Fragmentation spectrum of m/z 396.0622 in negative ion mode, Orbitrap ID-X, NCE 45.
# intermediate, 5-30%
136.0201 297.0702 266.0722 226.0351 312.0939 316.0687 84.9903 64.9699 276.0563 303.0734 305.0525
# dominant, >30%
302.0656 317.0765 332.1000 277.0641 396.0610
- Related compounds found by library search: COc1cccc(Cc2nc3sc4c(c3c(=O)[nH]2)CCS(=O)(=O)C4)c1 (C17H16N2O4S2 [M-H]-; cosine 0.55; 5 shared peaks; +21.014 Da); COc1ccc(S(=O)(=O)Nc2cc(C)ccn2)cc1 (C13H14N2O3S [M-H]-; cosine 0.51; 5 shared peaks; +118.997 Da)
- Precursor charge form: [M-H]-
- Monoisotopic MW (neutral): 397.0708
- State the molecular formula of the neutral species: C17H14F3N3O3S
- Main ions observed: 303.0734 C16H10F3N2O-, 64.9699 HO2S-
- Which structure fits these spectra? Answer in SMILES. COc1ccc(-c2cc(C(F)F)nn2-c2ccc(S(N)(=O)=O)cc2)cc1F
- Known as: Deracoxib
